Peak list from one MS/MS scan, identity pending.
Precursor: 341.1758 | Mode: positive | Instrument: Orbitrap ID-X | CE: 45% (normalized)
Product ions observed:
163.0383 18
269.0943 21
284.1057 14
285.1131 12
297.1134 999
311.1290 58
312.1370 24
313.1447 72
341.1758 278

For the [M+H]+ case the neutral comes to 341.1758 - 1.0073 = 340.1685 Da.
My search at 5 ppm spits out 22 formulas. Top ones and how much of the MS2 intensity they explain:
C15H30Cl2N2O2 +0.3 ppm, 99%
C14H21F5N4 -0.3 ppm, 99%
C12H18F2N10 +0.4 ppm, 99%
C22H20N4 -0.8 ppm, 99%
Tied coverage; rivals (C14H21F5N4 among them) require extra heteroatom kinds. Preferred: C22H20N4, -0.8 ppm, RDBE 15.
Interpretation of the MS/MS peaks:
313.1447 C20H17N4+, loss of ethylene (C2H4)
311.1290 C20H15N4+, loss of C2H6
297.1134 C19H13N4+, loss of C3H8
Formula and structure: C22H20N4; CCN(CC)c1cc(-c2ccccc2)c(C#N)c2nc3ccccc3n12
